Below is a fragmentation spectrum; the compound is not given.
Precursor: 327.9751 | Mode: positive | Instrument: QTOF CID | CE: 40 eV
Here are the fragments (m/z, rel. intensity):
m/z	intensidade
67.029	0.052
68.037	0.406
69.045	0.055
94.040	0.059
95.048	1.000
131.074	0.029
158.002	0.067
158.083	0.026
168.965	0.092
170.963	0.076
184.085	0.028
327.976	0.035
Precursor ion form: [M+H]+. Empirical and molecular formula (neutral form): C11H10BrN3O2S. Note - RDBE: 8. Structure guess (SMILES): Cc1c(Br)cccc1S(=O)(=O)Nc1cnccn1.
